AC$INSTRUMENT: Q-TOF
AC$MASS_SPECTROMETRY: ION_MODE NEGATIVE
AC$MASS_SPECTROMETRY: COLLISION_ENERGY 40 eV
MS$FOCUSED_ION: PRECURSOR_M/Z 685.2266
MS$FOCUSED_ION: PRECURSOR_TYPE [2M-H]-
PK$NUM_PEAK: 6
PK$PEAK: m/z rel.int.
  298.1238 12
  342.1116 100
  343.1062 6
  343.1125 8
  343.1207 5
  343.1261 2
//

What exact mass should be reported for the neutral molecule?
343.1168
Deduce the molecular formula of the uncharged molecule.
C17H17N3O5
How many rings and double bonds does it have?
11
